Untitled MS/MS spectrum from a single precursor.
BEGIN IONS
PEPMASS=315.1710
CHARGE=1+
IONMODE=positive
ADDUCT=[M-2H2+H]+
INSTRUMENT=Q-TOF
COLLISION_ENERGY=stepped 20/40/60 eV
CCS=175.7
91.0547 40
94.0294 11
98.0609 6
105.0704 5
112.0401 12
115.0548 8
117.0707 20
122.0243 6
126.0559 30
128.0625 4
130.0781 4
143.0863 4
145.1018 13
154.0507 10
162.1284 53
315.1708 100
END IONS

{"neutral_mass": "318.1943", "precursor_ion": "C18H23N2O3+", "diagnostic_ions": "91.0547 = benzyl/tropylium", "formula": "C18H26N2O3", "rdbe": "7", "smiles": "COc1ccc2c(c1)CCCC2CNC(=O)N1CCCC(O)C1"}
